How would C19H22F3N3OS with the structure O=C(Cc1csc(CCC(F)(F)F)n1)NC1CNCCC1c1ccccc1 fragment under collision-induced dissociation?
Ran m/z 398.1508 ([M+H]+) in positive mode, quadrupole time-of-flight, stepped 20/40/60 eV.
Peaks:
# +++ [> 30 %]
160.113	222.020 [C8H7F3NOS+]	398.152 [C19H23F3N3OS+]
# ++ [5–30 %]
91.055	131.086 [C10H11+]	194.025 [C7H7F3NS+]	381.126 [C19H20F3N2OS+]
# + [≤ 5 %]
70.996	128.063	143.086 [C11H11+]	177.139	380.141 [C19H21F3N3S+]
